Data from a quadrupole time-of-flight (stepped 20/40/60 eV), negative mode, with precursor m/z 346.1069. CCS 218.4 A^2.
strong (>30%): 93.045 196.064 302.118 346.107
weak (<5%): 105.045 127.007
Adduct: [M-H]-
Formula: C16H18ClN5O2
Neutral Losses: CO2 (carbon dioxide) to 302.118
Rdbe: 10
Smiles: O=C(O)c1cnc(N2CCN(CCc3cnccn3)CC2)c(Cl)c1
Name: 5-chloro-6-{4-[2-(pyrazin-2-yl)ethyl]piperazin-1-yl}pyridine-3-carboxylic acid
